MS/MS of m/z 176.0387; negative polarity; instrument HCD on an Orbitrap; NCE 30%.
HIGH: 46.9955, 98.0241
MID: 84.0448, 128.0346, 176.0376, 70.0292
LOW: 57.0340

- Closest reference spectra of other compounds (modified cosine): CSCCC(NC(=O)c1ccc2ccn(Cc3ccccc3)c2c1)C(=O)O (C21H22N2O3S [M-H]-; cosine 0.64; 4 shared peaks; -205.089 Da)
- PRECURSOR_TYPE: [M-H]-
- Exact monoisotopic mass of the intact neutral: 177.0460
- What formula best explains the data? C6H11NO3S
- Class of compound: Organic acids and derivatives / Carboxylic acids and derivatives
- Functional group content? carboxylic acid; thioether
- Canonical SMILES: CSCCC(NC=O)C(=O)O
- Name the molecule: N-formyl-L-methionine
